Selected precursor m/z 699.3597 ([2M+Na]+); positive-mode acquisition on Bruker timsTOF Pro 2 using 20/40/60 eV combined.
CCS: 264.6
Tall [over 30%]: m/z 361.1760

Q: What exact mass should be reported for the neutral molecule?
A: 338.1855
Q: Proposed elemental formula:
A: C18H22N6O
